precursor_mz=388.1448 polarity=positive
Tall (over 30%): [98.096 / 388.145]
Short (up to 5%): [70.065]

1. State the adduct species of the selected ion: [M+H]+
2. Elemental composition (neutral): C18H19ClFN7
3. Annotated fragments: 98.096 C6H12N+
4. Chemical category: Benzenoids > Benzene and substituted derivatives > Aniline and substituted anilines
5. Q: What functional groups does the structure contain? tertiary amine, aniline nitrogen, benzene ring, piperidine, pyrimidine, aryl fluoride, aryl chloride
6. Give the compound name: Falnidamol
7. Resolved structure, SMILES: CN1CCC(Nc2ncc3ncnc(Nc4ccc(F)c(Cl)c4)c3n2)CC1
8. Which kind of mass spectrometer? Orbitrap ID-X
9. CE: NCE 15
